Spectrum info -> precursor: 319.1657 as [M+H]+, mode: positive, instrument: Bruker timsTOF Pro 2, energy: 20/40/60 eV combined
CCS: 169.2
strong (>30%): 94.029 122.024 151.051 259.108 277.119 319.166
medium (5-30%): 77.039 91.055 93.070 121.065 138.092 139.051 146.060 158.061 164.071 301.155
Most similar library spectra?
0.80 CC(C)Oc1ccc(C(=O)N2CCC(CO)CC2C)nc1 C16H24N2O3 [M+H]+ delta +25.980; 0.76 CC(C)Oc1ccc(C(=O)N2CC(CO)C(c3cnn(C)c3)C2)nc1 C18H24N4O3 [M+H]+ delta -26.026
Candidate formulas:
C17H22N2O4 (+1.5 ppm), C13H26F3O3P (+4.0 ppm), C11H24F2N2O6 (-5.7 ppm), C15H21F3N2O2 (+9.1 ppm), C12H20F2N6O2 (-9.9 ppm); 34 CHNOPSFCl formulas within 10 ppm
Molecular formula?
C17H22N2O4
Annotated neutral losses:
H2O (water) to 301.155, C3H6 (propene) to 277.119
SMILES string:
c1(OC(C)C)cccnc1C(=O)N1CCC2(CC1)CC2C(=O)O
Molecule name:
6-[3-(propan-2-yloxy)pyridine-2-carbonyl]-6-azaspiro[2.5]octane-1-carboxylic acid
